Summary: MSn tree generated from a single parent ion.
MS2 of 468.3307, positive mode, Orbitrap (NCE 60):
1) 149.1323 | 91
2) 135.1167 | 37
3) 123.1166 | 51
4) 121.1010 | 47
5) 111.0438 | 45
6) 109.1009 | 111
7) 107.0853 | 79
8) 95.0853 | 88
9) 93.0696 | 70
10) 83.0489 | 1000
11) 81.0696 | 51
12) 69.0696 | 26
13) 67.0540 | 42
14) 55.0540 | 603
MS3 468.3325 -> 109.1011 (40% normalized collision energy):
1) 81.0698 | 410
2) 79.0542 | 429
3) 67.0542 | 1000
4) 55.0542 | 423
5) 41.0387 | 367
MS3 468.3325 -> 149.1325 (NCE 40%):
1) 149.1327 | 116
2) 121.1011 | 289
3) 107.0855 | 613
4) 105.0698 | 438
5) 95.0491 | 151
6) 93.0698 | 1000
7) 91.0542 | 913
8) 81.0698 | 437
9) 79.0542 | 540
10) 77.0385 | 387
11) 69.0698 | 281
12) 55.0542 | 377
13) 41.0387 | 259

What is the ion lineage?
C26H46NO6+ -(C18H33NO6)-> C8H13+
C26H46NO6+ -(C15H29NO6)-> C11H17+
Q: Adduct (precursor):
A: [M+NH4]+
Q: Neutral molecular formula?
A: C26H42O6
Q: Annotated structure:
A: C=C1CCCC2(C)CCC(C(C)(C)OC3OC(C)C(O)C(O)C3OC(=O)C(C)=CC)CC12
